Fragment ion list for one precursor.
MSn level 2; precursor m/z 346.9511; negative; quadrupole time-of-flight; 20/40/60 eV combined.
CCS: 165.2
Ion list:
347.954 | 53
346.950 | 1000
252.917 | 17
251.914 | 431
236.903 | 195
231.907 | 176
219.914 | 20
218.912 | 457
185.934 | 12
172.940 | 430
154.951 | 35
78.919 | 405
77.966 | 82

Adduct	[M-H]-
Formula	C11H10BrFN2O3S
Groups	sulfonamide; benzene ring; aryl fluoride; aryl bromide
Name	4-bromo-2-fluoro-N-[(3-methyl-1,2-oxazol-5-yl)methyl]benzene-1-sulfonamide
Smiles	Cc1cc(CNS(=O)(=O)c2ccc(Br)cc2F)on1
